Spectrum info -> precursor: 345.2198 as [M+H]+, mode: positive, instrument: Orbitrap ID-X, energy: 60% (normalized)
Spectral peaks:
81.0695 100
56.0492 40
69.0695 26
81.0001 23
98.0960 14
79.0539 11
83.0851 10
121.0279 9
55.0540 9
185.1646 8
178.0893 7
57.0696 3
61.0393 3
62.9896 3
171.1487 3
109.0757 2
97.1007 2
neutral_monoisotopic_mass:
344.2134
Assigned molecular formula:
C17H32N2O3S
Which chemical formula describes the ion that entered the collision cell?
C17H33N2O3S+
Peak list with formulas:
98.0960 C6H12N+, 83.0851 C6H11+, 81.0695 C6H9+, 81.0001 CH5O2S+, 79.0539 C6H7+, 69.0695 C5H9+, 56.0492 C3H6N+, 55.0540 C4H7+
Do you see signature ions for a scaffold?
57.0696 = butyl cation
What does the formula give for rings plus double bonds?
3
Functional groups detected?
sulfone; urea
Inferred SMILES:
C(CC1CCCCC1C)NC(=O)NC1CCCC(S(C)(=O)=O)C1
